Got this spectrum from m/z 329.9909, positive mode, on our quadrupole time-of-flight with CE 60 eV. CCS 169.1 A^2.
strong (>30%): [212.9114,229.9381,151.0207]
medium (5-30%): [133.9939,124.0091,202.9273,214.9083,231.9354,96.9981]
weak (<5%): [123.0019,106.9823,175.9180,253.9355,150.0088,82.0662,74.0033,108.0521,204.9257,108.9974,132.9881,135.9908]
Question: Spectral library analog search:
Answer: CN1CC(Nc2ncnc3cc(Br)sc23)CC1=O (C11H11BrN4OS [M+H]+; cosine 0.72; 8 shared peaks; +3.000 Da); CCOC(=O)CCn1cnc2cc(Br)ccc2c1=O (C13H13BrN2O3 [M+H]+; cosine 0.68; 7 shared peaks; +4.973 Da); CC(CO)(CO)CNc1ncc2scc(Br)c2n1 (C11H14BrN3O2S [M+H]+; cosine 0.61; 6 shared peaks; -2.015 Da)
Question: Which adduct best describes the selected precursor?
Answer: [M+H]+
Question: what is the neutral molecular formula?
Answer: C11H12BrN3O2S
Question: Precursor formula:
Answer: C11H13BrN3O2S+
Question: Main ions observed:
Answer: 229.9381 C6H5BrN3S+, 212.9114 C6H2BrN2S+, 133.9939 C6H2N2S+
Question: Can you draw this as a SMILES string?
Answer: OC1CC(Nc2ncc3scc(Br)c3n2)CC1O
